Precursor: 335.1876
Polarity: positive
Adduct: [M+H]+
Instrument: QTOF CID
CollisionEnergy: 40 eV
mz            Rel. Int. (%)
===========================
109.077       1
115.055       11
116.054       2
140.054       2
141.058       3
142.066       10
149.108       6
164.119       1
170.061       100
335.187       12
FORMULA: C20H22N4O
NAME: 1-{4-[3-(1-methyl-1H-imidazol-2-yl)piperidine-1-carbonyl]phenyl}cyclopropane-1-carbonitrile
SMILES: Cn1ccnc1C1CCCN(C(=O)c2ccc(C3(C#N)CC3)cc2)C1
